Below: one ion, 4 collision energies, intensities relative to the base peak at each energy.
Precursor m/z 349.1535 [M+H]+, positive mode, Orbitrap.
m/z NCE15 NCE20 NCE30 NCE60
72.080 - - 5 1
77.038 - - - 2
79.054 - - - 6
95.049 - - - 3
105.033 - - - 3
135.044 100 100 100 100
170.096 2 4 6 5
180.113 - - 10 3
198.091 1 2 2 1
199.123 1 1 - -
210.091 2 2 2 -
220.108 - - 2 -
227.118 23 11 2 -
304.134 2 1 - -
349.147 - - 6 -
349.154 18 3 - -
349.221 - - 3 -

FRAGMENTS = 227.118 C14H15N2O+; 135.044 C8H7O2+
FORMULA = C21H20N2O3
NAME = N-[(2H-1,3-BENZODIOXOL-5-YL)METHYL]-2-[1-(4-METHYLPHENYL)-1H-PYRROL-2-YL]ACETAMIDE
SMILES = Cc1ccc(-n2cccc2CC(=O)NCc2ccc3c(c2)OCO3)cc1
